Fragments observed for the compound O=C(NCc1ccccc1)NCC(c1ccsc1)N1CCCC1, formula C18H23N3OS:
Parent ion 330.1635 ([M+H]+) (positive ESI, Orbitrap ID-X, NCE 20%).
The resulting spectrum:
LARGE (30-100%) at m/z 126.0371 [C6H8NS+], 259.0899 [C14H15N2OS+], 330.1633 [C18H24N3OS+].
MEDIUM (5-30%) at m/z 72.0806 [C4H10N+], 91.0542 [C7H7+], 197.1106 [C10H17N2S+], 216.0841.
SMALL (0-5%) at m/z 199.0575, 223.0901 [C11H15N2OS+].
